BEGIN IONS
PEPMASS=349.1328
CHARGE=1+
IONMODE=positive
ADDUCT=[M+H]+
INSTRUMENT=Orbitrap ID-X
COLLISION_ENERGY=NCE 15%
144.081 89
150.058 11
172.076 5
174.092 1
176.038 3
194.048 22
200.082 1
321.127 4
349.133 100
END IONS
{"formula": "C16H20N4O3S", "smiles": "Cc1c(CC(=O)N2CCC(S(C)(=O)=O)C2)nnn1-c1ccccc1"}
